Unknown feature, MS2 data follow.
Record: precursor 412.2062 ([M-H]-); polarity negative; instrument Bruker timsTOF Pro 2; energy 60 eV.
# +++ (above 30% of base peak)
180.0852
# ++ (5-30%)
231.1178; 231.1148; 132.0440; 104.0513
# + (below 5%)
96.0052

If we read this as [M-H]-, the neutral should be 412.2062 + 1.0073 = 413.2135 Da.
Candidate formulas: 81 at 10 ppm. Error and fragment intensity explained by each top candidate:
C15H27N9O5 -0.1 ppm, 100%
C23H31N3O2S -0.5 ppm, 100%
C16H31N9S2 -2.2 ppm, 100%
C12H28FN9O6 -2.9 ppm, 100%
Both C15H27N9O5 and C23H31N3O2S rationalize the MS/MS pattern to the same extent, and the correct formula is C23H31N3O2S (-0.5 ppm, RDBE 10).
The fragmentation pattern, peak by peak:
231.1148 C13H15N2O2-, loss of C10H15NS
180.0852 C10H14NS-, loss of C13H16N2O2
132.0440 C8H6NO-, loss of C15H24N2OS
104.0513 C7H6N-, loss of C16H24N2O2S
96.0052 C5H4S-, loss of C18H26N3O2
These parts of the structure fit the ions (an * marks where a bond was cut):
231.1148 *C(=O)NCc1cccc(C(=O)NC(C)CC)c1
180.0852 *c1ccc(CN2CCCCC2)s1
104.0513 *NCc1cccc(*)c1
96.0052 *Cc1ccc(*)s1
Confirmed: CCC(C)NC(=O)c1cccc(CNC(=O)c2ccc(CN3CCCCC3)s2)c1 (C23H31N3O2S).
